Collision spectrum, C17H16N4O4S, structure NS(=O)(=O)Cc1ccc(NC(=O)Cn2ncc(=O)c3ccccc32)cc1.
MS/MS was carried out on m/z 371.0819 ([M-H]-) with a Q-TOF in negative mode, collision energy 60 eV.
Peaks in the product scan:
Mz 79.9813 Int 100; Mz 61.9715 Int 34; Mz 145.0403 Int 31; Mz 63.9623 Int 29; Mz 102.0353 Int 14
CCS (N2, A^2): 191.0
